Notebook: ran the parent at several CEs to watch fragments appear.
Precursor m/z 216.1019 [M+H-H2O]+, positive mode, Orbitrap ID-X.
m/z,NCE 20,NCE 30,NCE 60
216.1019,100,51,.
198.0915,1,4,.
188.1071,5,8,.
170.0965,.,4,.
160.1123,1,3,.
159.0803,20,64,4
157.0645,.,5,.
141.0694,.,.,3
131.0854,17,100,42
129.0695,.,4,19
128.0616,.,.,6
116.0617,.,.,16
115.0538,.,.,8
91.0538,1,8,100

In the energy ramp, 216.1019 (C13H14NO2+) starts as the base peak and 91.0538 (C7H7+) ends as it.
1. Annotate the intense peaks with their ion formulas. 159.0803 C11H11O+, 131.0854 C10H11+, 129.0695 C10H9+, 116.0617 C9H8+, 91.0538 C7H7+
2. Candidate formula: C13H15NO3
3. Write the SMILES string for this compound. CN1CCC(Cc2ccccc2)(C(=O)O)C1=O
